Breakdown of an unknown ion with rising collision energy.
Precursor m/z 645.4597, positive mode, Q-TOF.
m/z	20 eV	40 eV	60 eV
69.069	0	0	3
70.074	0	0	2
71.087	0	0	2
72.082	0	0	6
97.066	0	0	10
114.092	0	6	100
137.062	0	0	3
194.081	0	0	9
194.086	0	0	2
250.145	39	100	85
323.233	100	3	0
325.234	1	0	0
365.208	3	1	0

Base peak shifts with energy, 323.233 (C18H31N2O3+) first, then 114.092 (C6H12NO+) at the top of the ramp.
Q: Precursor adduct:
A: [2M+H]+
Q: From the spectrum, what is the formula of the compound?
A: C18H30N2O3
Q: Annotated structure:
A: COc1cc(CNC(C)(C)C)ccc1OCC(=O)NC(C)(C)C
